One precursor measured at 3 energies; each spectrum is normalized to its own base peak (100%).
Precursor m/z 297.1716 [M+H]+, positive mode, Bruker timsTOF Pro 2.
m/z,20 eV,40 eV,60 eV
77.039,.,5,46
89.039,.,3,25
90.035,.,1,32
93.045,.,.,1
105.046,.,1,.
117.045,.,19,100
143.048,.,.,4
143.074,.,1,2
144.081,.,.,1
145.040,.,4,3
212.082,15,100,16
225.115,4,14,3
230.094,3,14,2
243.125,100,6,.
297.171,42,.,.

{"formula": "C17H20N4O", "smiles": "CN(CC1CC1)C(=O)c1nc(C2CC2)n(-c2ccccc2)n1"}
